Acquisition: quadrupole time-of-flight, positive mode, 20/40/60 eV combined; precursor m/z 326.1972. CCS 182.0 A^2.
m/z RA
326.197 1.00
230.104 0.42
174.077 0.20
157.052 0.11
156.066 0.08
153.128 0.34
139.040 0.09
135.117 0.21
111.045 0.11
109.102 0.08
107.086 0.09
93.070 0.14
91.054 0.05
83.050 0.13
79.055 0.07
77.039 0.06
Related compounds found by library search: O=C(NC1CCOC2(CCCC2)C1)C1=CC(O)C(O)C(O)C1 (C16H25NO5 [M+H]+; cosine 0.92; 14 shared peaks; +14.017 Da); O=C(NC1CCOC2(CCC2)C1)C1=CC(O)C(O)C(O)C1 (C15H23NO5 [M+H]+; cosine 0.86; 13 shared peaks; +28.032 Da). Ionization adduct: [M+H]+. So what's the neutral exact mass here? 325.1889. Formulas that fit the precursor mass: C10H25ClFN9 (-1.9 ppm), C17H27NO5 (+3.1 ppm), C12H28ClN5O3 (+5.7 ppm), C17H28ClN3O (-6.7 ppm); 19 CHNOPSFCl formulas within 10 ppm. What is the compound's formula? C17H27NO5. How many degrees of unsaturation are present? 5. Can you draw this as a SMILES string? O=C(NC1CCOC2(CCCCC2)C1)C1=CC(O)C(O)C(O)C1.
